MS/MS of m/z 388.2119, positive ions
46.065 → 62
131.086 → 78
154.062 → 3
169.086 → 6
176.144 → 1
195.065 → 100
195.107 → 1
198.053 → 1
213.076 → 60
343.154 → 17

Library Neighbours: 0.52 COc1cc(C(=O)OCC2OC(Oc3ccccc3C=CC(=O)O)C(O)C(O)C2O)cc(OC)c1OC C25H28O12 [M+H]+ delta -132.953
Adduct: [M+H]+
Formula: C22H29NO5
Class: Benzoic acids and derivatives
Smiles: CCC(COC(=O)c1cc(OC)c(OC)c(OC)c1)(c1ccccc1)N(C)C
Instrument: Orbitrap ID-X
Collision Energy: NCE 20%
